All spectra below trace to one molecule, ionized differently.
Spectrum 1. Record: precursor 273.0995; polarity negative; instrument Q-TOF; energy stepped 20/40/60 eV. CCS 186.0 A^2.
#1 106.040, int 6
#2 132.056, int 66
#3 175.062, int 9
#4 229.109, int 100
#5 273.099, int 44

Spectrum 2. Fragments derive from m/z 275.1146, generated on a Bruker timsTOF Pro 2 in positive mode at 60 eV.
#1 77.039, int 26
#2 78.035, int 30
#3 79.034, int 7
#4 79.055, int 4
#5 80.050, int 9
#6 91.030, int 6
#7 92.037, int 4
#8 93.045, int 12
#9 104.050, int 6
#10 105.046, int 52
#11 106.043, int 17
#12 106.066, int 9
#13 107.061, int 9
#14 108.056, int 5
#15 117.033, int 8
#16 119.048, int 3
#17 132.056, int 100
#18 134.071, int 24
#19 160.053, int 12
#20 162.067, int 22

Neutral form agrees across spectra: 274.1068 from 273.0995 as [M-H]-; 274.1073 from 275.1146 as [M+H]+.
formula	C13H14N4O3
fragments	from the [M+H]+ precursor, 162.067 C8H8N3O+; 160.053 C8H6N3O+; 134.071 C7H8N3+; 132.056 C7H6N3+; 78.035 C5H4N+
smiles	Cc1[nH]nc2ncc(C(=O)N3CCC(C(=O)O)C3)cc12
